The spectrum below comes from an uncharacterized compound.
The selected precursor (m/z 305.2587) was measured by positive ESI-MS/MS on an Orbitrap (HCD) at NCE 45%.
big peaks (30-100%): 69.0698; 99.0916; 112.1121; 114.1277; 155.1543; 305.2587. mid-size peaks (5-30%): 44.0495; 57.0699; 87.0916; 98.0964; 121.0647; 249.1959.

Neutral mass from [M+H]+: 305.2587 - 1.0073 = 304.2514 Da.
Mass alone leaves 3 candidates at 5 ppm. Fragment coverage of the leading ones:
C19H32N2O -0.1 ppm, 100%
C16H33FN2O2 -3.9 ppm, 90%
C12H29FN8 +4.9 ppm, 90%
Evidence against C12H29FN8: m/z 121.0647 is matched only by C8H9O+ from C19H32N2O.
Formula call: C19H32N2O | -0.1 ppm | RDBE 5
Main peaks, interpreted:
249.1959 C15H25N2O+, loss of butene (C4H8)
155.1543 C9H19N2+, loss of C10H14O
121.0647 C8H9O+, loss of C11H24N2
114.1277 C7H16N+, loss of C12H17NO
112.1121 C7H14N+, loss of C12H19NO
99.0916 C5H11N2+, loss of C14H22O
87.0916 C4H11N2+, loss of C15H22O
69.0698 C5H9+, loss of C14H24N2O
57.0699 C4H9+, loss of C15H24N2O; butyl cation
Suggested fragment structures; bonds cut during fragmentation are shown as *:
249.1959 *c1ccccc1OCCCCCN1CCNCC1
155.1543 *CCCCCN1CCNCC1
121.0647 *CCOc1ccccc1*
99.0916 *CN1CCNCC1
So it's CC(C)(C)c1ccccc1OCCCCCN1CCNCC1, which fits C19H32N2O.
